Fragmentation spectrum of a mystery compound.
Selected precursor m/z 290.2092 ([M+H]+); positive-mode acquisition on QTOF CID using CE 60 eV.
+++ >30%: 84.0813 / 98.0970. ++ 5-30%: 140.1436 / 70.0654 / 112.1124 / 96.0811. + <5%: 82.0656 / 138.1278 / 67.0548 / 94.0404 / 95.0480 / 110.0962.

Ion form [M+H]+; neutral M computed as 290.2092 - 1.0073 = 289.2019.
Searched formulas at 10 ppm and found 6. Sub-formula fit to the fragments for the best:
C16H26F3N +0.7 ppm, 98%
C14H23N7 +1.5 ppm, 100%
C11H24FN7O -2.5 ppm, 99%
C13H28ClN5 -4.8 ppm, 98%
C13H27N3O4 +6.1 ppm, 98%
Fragment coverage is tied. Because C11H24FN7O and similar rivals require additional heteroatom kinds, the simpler C14H23N7 is chosen (+1.5 ppm; RDBE 7).
Fragment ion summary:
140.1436 C9H18N+, loss of C5H6N6
112.1124 C7H14N+, loss of C7H10N6
98.0970 C6H12N+, loss of C8H12N6
96.0811 C6H10N+, loss of C8H14N6
84.0813 C5H10N+, loss of C9H14N6; tetrahydropyridinium (piperidine type)
82.0656 C5H8N+, loss of C9H16N6
70.0654 C4H8N+, loss of C10H16N6
The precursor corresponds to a C14H23N7 species with structure CCCCN1CCCCC1CNc1ccc2nnnn2n1.
